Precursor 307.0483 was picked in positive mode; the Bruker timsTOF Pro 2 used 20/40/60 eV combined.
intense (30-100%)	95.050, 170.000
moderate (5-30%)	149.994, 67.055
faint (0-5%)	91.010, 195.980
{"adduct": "[M+H]+", "neutral_mass": "306.0398", "fragments": "195.980 C4HF3N3OS+; 170.000 C3H3F3N3S+; 149.994 C3H2F2N3S+; 67.055 C5H7+", "formula": "C10H9F3N4O2S", "groups": "urea, furan, trifluoromethyl", "smiles": "C(=O)(Nc1nnc(C(F)(F)F)s1)NC(C)c1ccco1"}
